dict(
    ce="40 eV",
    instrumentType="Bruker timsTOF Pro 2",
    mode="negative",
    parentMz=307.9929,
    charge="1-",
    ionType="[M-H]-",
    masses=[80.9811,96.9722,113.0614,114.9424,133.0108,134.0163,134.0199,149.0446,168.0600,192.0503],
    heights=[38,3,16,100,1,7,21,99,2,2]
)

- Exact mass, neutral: 308.9993
- What's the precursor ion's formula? C11H12Cl2NO3S-
- Formula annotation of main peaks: 114.9424 C4ClS-; 113.0614 C6H9O2-; 80.9811 C4HS-
- Fragment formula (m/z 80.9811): C4HS-
- Which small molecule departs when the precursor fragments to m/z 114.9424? C7H12ClNO3
- Formula: C11H13Cl2NO3S
- RDB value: 5
- Functional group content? carboxylic acid, amide, thiophene, aryl chloride
- Structure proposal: CCCC(C)(NC(=O)c1cc(Cl)sc1Cl)C(=O)O
- Which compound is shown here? 2-[(2,5-dichlorothiophen-3-yl)formamido]-2-methylpentanoic acid
